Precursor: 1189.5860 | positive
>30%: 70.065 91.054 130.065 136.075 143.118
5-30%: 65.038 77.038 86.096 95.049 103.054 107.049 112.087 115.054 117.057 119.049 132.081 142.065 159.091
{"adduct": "[M+Na]+", "formula": "C56H78N16O12", "fragments": "143.118 C7H15N2O+; 136.075 C8H10NO+; 130.065 C9H8N+; 91.054 C7H7+; 70.065 C4H8N+", "smiles": "CCNC(=O)C1CCCN1C(=O)C(CCCN=C(N)N)NC(=O)C(CC(C)C)NC(=O)C(C)NC(=O)C(Cc1ccc(O)cc1)NC(=O)C(CO)NC(=O)C(Cc1c[nH]c2ccccc12)NC(=O)C(Cc1cnc[nH]1)NC(=O)C1CCC(=O)N1", "name": "Alarelin", "instrument": "Orbitrap ID-X, MSn scans merged into one pseudo-MS2", "collision_energy": "stepped or merged NCE 20/40/45/60"}
